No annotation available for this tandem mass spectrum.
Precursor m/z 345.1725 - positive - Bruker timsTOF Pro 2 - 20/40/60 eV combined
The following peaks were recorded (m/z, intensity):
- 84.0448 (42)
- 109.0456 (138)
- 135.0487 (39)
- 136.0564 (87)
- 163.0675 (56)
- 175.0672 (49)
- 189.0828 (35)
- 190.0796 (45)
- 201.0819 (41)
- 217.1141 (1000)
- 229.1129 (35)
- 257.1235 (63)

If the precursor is [M+H]+, then M = 345.1725 - 1.0073 = 344.1652 Da.
10 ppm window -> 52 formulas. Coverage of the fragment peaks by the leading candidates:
C9H23F2N8O2P +0.8 ppm, 82%
C18H21FN4O2 +1.1 ppm, 95%
C11H18F2N10O +5.6 ppm, 94%
C13H24N6O3S +6.3 ppm, 85%
Best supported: C18H21FN4O2, mass error +1.1 ppm, RDBE 10.
Peak-by-peak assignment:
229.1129 C14H14FN2+, loss of C4H8N2O2
217.1141 C13H14FN2+, loss of C5H8N2O2
201.0819 C12H10FN2+, loss of C6H12N2O2
190.0796 C10H9FN3+, loss of C8H13NO2
175.0672 C10H8FN2+, loss of C8H14N2O2
163.0675 C9H8FN2+, loss of C9H14N2O2
109.0456 C7H6F+, loss of C11H16N4O2; fluorobenzyl
84.0448 C4H6NO+, loss of C14H16FN3O
Fragment-to-structure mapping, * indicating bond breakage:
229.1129 *CC(C)(C)C(*)c1nccn1-c1cccc(F)c1
217.1141 *C(c1nccn1-c1cccc(F)c1)C(*)(C)C
175.0672 *C(*)c1nccn1-c1cccc(F)c1
163.0675 *c1nccn1-c1cccc(F)c1
Result: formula C18H21FN4O2, SMILES CC1(C)CN(C(=O)C2(O)CNC2)C1c1nccn1-c1cccc(F)c1
